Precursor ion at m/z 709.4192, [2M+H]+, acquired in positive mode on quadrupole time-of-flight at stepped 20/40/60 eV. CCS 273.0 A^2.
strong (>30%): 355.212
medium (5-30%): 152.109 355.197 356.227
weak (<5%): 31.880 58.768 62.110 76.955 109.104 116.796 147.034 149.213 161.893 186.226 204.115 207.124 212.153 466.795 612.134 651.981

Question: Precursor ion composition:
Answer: C40H53N8O4+
Question: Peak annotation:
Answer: 355.212 C20H27N4O2+; 204.115 C11H14N3O+; 152.109 C9H14NO+
Question: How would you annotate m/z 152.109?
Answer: C9H14NO+
Question: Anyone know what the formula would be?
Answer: C20H26N4O2
Question: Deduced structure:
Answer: O=C(CC1CC2CCC(C1)N2)Nc1ccc2[nH]c(C3CCCO3)nc2c1
